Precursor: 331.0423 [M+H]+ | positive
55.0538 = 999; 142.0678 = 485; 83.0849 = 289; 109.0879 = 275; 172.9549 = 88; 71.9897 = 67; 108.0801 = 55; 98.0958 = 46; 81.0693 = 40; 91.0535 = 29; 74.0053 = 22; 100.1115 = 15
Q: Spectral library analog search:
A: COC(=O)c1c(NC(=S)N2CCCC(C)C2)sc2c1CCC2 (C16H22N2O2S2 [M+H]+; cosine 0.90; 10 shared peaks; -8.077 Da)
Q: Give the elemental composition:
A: C14H16Cl2N2OS
Q: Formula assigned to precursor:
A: C14H17Cl2N2OS+
Q: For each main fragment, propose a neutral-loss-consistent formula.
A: 172.9549 C7H3Cl2O+; 142.0678 C7H12NS+; 83.0849 C6H11+; 71.9897 C2H2NS+; 55.0538 C4H7+
Q: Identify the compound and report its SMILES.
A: O=C(NC(=S)N1CCCCCC1)c1ccc(Cl)cc1Cl
Q: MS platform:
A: Orbitrap ID-X
Q: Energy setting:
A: NCE 60
